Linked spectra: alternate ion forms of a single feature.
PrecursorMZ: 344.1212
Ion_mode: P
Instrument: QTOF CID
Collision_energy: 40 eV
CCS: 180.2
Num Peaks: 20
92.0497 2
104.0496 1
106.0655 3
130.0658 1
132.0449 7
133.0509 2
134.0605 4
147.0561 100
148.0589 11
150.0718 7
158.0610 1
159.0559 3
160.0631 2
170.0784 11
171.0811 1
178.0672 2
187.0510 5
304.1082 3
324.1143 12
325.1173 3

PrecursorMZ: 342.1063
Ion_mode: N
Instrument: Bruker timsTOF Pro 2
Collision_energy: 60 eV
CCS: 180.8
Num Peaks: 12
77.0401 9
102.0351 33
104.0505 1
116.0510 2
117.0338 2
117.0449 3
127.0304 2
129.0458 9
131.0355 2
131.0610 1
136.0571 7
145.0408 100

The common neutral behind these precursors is 343.1139 from 344.1212 as [M+H]+; 343.1136 from 342.1063 as [M-H]-.
1. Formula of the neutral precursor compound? C18H15F2N3O2
2. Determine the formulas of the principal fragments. from the [M-H]- precursor, 145.0408 C8H5N2O-; 136.0571 C8H7FN-; 129.0458 C8H5N2-; 102.0351 C7H4N-; 77.0401 C6H5-
3. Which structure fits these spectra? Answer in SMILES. c1cccc2c1c(=O)cnn2CC(=O)Nc1cccc(C(C)(F)F)c1
4. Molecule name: N-[3-(1,1-difluoroethyl)phenyl]-2-(4-oxo-1,4-dihydrocinnolin-1-yl)acetamide
